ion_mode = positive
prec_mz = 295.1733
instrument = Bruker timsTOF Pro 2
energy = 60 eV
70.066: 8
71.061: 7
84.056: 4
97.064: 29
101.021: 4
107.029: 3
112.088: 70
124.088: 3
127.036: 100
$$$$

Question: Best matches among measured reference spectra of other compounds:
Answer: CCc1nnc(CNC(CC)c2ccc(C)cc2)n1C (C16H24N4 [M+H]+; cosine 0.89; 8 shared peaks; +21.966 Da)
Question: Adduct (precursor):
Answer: [M+H]+
Question: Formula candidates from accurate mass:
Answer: C10H26N6S2 (0.0 ppm), C15H20F2N4 (+1.4 ppm), C12H21F3N4O (-2.5 ppm), C14H25ClF2N2 (-4.8 ppm); 16 CHNOPSFCl formulas within 10 ppm
Question: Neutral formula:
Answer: C15H20F2N4
Question: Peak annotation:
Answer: 127.036 C7H5F2+, 124.088 C6H10N3+, 112.088 C5H10N3+, 107.029 C7H4F+, 97.064 C4H7N3+, 84.056 C3H6N3+, 70.066 C4H8N+
Question: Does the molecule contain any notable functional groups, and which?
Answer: secondary amine; benzene ring; aryl fluoride
Question: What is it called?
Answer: [1-(2,5-difluorophenyl)propyl][(5-ethyl-4-methyl-4H-1,2,4-triazol-3-yl)methyl]amine
Question: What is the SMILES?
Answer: CCc1nnc(CNC(CC)c2cc(F)ccc2F)n1C
